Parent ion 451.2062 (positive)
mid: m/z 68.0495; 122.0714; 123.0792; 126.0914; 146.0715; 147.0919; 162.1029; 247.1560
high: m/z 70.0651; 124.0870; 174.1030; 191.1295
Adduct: [M+H]+
Neutral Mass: 450.1991
Formula: C21H25F3N6O2
Precursor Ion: C21H26F3N6O2+
Smiles: O(C)c1ncc(N2CCc3ncnc(NC4CCN(C(=O)CC)C4)c3C2)cc1C(F)(F)F
Name: Leniolisib
Instrument: Orbitrap ID-X
Collision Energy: 60% (normalized)
